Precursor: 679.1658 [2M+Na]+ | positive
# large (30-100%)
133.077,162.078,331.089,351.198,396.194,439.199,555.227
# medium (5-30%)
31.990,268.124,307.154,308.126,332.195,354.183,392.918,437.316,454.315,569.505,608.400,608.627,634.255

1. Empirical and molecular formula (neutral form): C17H16N2O3S
2. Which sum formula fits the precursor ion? C34H32N4NaO6S2+
3. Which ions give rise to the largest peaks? 133.077 C8H9N2+
4. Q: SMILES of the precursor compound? n1c(-c2ccc(C)cc2)noc1CS(=O)(=O)Cc1ccccc1
5. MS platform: Bruker timsTOF Pro 2
6. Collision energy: stepped 20/40/60 eV
7. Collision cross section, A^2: 255.2
